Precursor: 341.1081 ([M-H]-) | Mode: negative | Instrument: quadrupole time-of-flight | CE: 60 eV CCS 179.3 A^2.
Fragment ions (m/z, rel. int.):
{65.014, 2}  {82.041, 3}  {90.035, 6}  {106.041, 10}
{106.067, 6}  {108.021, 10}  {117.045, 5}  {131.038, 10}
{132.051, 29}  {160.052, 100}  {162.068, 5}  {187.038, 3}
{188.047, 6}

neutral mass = 342.1150
precursor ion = C17H17N4O2S-
fragments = 188.047 C9H6N3O2-; 187.038 C9H5N3O2-; 162.068 C8H8N3O-; 160.052 C8H6N3O-; 106.041 C5H4N3-
formula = C17H18N4O2S
rdbe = 11
groups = amide; thiophene; pyrazole; pyrimidine
smiles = Cc1[nH]c2ccnn2c(=O)c1CC(=O)NC1CCCc2sccc21
